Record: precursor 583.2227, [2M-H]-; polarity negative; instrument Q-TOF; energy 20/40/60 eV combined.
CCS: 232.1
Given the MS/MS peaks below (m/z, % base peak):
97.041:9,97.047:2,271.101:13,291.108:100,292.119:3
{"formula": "C11H15F3N4O2", "fragments": "271.101 C11H13F2N4O2-; 97.041 C4H5N2O-", "smiles": "C(F)(F)(F)CN1CCC(NC(=O)c2cn(C)c(=O)[nH]2)C1"}
